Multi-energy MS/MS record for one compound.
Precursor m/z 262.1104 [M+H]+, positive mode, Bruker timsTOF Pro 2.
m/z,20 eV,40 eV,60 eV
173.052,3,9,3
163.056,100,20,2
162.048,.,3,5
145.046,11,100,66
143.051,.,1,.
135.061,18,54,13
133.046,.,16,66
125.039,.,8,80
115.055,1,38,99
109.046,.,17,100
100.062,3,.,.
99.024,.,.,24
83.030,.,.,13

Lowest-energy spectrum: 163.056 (C10H8FO+) on top. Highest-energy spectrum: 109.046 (C7H6F+) on top.
FORMULA: C12H12FN5O
SMILES: O=C(NCc1nnn[nH]1)C1CC1c1ccc(F)cc1
